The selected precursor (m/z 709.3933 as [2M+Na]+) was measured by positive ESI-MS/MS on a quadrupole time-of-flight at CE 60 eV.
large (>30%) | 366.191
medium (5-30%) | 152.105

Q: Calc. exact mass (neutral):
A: 343.2008
Q: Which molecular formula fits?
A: C18H25N5O2
Q: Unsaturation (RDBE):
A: 9
Q: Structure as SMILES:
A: CC(NC(=O)NC1CCCCC1CO)c1cccc(-n2cncn2)c1
Q: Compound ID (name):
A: 3-[2-(hydroxymethyl)cyclohexyl]-1-{1-[3-(1H-1,2,4-triazol-1-yl)phenyl]ethyl}urea
